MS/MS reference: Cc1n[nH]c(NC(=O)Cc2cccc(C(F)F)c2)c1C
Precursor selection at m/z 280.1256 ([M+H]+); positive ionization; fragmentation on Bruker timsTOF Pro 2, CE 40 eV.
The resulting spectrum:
```
- 240.1127/6
- 212.1182/8
- 149.0404/32
- 141.0519/100
- 112.0876/55
- 110.0719/13
- 101.0392/6
- 95.0611/10
```
Collision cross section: 163.4
